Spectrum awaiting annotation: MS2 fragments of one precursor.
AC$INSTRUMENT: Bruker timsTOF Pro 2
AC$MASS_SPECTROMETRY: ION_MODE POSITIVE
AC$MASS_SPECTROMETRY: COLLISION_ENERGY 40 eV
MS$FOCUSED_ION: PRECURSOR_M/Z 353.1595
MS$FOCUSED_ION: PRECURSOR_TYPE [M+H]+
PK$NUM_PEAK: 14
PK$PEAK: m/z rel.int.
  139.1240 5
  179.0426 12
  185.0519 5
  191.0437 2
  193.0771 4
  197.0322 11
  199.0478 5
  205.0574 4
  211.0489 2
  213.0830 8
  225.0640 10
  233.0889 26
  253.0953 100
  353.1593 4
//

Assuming [M+H]+, subtracting the adduct gives 353.1595 - 1.0073 = 352.1522 Da for the neutral.
Accurate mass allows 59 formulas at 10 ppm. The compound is C17H19F3N4O (+3.2 ppm, 9 rings plus double bonds).
With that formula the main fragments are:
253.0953 C13H12F3N2+, loss of C4H8N2O
233.0889 C13H11F2N2+, loss of C4H9FN2O
225.0640 C11H8F3N2+, loss of C6H12N2O
205.0574 C11H7F2N2+, loss of C6H13FN2O
199.0478 C9H6F3N2+, loss of C8H14N2O
197.0322 C9H4F3N2+, loss of C8H16N2O
139.1240 C8H15N2+, loss of C9H5F3N2O
Give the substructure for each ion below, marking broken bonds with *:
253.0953 *C1CCCN(c2cc(C#N)ccc2C(F)(F)F)C1
Compound: c1cc(C(F)(F)F)c(N2CCCC(N3CCNCC3=O)C2)cc1C#N; Formula: C17H19F3N4O
